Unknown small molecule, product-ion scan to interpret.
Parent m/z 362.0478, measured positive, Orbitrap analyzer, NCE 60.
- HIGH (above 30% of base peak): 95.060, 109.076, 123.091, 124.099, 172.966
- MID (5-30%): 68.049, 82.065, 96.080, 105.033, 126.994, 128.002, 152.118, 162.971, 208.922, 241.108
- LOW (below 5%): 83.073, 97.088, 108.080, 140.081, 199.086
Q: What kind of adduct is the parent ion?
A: [M+H]+
Q: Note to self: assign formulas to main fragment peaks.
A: 208.922 C6H3Cl2O2S+, 124.099 C7H12N2+, 123.091 C7H11N2+, 109.076 C6H9N2+, 95.060 C5H7N2+
Q: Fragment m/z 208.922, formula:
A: C6H3Cl2O2S+
Q: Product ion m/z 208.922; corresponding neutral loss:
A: C8H15N3
Q: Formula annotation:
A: C14H17Cl2N3O2S
Q: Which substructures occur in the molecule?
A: sulfonamide; benzene ring; pyrazole; aryl chloride
Q: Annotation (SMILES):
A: CCn1ncc(CN(C)S(=O)(=O)c2cc(Cl)ccc2Cl)c1C
